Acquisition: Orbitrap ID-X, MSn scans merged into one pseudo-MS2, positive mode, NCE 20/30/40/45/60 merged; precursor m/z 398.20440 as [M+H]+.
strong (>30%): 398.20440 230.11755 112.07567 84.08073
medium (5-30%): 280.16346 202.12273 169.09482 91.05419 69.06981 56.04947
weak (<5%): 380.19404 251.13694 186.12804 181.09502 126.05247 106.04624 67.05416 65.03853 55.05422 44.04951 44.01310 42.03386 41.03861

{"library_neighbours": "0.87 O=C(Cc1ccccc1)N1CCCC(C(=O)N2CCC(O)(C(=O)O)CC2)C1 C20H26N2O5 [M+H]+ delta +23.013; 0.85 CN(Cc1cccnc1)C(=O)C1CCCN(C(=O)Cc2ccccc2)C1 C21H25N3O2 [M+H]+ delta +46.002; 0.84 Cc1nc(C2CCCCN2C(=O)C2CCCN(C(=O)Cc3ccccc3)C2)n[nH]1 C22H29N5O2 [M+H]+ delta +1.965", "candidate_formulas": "C20H26F3N3O2 (-1.5 ppm), C26H24FN3 (+4.3 ppm), C12H28ClN9O4 (+4.6 ppm); 36 CHNOPSFCl formulas within 5 ppm", "formula": "C20H26F3N3O2", "fragments": "280.16346 C12H21F3N3O+, 230.11755 C14H16NO2+, 202.12273 C13H16NO+, 169.09482 C6H12F3N2+, 112.07567 C6H10NO+, 91.05419 C7H7+, 84.08073 C5H10N+, 69.06981 C5H9+", "diagnostic_ions": "91.05419 = benzyl/tropylium; 84.08073 = tetrahydropyridinium (piperidine type)", "groups": "amide; tertiary amine; benzene ring; piperidine; piperazine; trifluoromethyl", "name": "2-phenyl-1-{3-[4-(2,2,2-trifluoroethyl)piperazine-1-carbonyl]piperidin-1-yl}ethan-1-one", "smiles": "O=C(Cc1ccccc1)N1CCCC(C(=O)N2CCN(CC(F)(F)F)CC2)C1"}
